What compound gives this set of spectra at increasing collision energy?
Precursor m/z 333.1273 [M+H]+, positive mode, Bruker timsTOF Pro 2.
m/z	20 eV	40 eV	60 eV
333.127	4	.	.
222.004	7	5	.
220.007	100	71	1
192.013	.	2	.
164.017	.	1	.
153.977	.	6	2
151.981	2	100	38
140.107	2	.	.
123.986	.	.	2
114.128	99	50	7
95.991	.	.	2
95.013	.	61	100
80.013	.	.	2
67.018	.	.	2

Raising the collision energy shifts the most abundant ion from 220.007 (C10H6NO3S+) to 95.013 (C5H3O2+).
Question: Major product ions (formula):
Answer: 220.007 C10H6NO3S+; 151.981 C6H2NO2S+; 114.128 C7H16N+; 95.013 C5H3O2+
Question: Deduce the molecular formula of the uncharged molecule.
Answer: C17H20N2O3S
Question: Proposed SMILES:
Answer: O=C(Nc1ccsc1C(=O)N1CCCCCCC1)c1ccoc1
